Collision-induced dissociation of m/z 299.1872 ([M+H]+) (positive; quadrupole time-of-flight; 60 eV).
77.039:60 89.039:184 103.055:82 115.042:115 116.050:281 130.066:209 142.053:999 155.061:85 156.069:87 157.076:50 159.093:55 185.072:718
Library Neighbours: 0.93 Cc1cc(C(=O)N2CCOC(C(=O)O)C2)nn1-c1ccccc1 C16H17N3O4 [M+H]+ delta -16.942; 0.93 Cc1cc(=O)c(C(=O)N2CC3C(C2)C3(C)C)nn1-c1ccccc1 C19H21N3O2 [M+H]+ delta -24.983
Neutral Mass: 298.1794
Candidate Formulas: C17H22N4O (+1.9 ppm), C16H26O5 (+6.4 ppm), C14H28F2O2S (+7.1 ppm), C13H28ClFN2O2 (-8.1 ppm); 18 CHNOPSFCl formulas within 10 ppm
Formula: C17H22N4O
Precursor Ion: C17H23N4O+
Rdbe: 9
Smiles: Cc1cc(C(=O)NCC2CCN(C)C2)nn1-c1ccccc1
Name: 5-methyl-N-[(1-methylpyrrolidin-3-yl)methyl]-1-phenyl-1H-pyrazole-3-carboxamide
